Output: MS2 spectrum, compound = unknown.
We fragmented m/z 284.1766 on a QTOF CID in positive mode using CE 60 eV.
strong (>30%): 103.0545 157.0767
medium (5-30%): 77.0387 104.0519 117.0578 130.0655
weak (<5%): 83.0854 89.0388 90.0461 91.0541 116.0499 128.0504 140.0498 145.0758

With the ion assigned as [M+H]+, the free molecule has mass 284.1766 - 1.0073 = 283.1693.
At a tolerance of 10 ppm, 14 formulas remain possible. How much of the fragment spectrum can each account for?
C14H22FN3O2 -1.0 ppm, 56%
C17H21N3O +3.0 ppm, 86%
C7H22FN9S -3.4 ppm, 61%
C7H19F2N9O +4.5 ppm, 82%
C10H18FN9 +8.5 ppm, 66%
With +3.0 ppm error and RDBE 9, C17H21N3O fits the fragments better than the alternatives.
My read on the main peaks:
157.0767 C10H9N2+, loss of C7H13NO
140.0498 C10H6N+, loss of C7H16N2O
77.0387 C6H5+, loss of C11H17N3O; phenyl
Taken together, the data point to 2-cyclopentyl-N-[(5-phenyl-1H-imidazol-2-yl)methyl]acetamide (C17H21N3O; O=C(CC1CCCC1)NCc1ncc(-c2ccccc2)[nH]1).
